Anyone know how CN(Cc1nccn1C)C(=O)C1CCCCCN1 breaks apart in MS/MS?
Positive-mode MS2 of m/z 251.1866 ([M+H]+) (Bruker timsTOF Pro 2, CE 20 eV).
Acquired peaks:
251.1871 154
192.1493 22
151.1231 30
126.1029 999
98.0970 376
95.0609 272
